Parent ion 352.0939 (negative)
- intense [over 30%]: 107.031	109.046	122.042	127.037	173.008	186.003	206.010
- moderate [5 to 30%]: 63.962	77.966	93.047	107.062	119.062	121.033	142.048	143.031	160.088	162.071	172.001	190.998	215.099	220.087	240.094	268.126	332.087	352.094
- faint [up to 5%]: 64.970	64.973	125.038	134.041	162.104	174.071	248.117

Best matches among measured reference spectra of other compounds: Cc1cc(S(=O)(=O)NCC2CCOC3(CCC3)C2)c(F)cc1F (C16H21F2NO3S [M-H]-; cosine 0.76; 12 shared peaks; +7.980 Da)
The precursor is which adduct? [M-H]-
Which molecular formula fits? C16H17F2N3O2S
Peak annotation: 206.010 C7H6F2NO2S-, 186.003 C7H5FNO2S-, 173.008 C7H6FO2S-, 127.037 C7H5F2-, 109.046 C7H6F-
Compound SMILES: Cc1cc(S(=O)(=O)NC2CCN(c3ccccn3)C2)c(F)cc1F
Record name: 2,4-difluoro-5-methyl-N-[1-(pyridin-2-yl)pyrrolidin-3-yl]benzene-1-sulfonamide
Which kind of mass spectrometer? Bruker timsTOF Pro 2
Collision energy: 40 eV
Collision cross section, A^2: 182.0
